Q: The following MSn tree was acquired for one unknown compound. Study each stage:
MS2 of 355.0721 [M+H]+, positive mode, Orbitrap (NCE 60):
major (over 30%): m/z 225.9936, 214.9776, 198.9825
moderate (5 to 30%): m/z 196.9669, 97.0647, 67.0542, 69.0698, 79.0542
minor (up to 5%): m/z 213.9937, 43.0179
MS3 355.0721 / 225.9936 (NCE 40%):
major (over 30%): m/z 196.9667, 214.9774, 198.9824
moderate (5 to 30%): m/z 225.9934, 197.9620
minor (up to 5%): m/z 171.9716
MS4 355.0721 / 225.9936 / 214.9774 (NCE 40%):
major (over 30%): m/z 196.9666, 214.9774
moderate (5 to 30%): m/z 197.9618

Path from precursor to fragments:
C15H17Cl2N4O2+, minus C6H11NO2 gives C9H6Cl2N3+
1. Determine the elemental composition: C15H16Cl2N4O2
2. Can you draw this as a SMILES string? c1c(Cl)c(Cl)cc2ncc(NCC3(C(N)=O)CCOCC3)nc12
